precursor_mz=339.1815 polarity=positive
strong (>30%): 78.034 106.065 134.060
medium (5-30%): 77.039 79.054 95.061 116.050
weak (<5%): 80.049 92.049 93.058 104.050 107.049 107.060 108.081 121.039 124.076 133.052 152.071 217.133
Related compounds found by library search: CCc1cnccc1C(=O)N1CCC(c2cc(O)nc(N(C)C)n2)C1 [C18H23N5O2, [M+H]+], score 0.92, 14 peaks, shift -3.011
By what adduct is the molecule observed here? [M+H]+
Candidate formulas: C19H22N4O2 (-0.2 ppm), C14H23ClN8 (+2.4 ppm), C12H19FN10O (+4.4 ppm), C16H28F2O3S (+4.4 ppm), C15H28ClFN2O3 (-8.9 ppm); 35 CHNOPSFCl formulas within 10 ppm
Neutral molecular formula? C19H22N4O2
What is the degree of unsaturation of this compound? 11
Detected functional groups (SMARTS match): amide; pyridine; piperidine
Give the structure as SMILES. CCc1cnccc1C(=O)N1CCCC(C(=O)Nc2ccccn2)C1
Instrument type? Bruker timsTOF Pro 2
Energy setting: 60 eV
CCS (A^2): 178.9
